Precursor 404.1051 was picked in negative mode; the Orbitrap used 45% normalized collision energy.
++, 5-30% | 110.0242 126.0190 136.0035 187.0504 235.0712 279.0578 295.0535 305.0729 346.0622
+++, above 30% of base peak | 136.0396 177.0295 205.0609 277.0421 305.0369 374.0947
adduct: [M-H]-
formula: C19H17F2N3O5
fragments: 374.0947 C18H14F2N3O4-; 205.0609 C10H9N2O3-; 177.0295 C8H5N2O3-
neutral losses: CH2O (formaldehyde) to 374.0947
smiles: Fc1ccc(CNC(=O)c2cn3c(c(O)c2=O)C(=O)N2C(C)COC2C3)c(F)c1
name: Cabotegravir
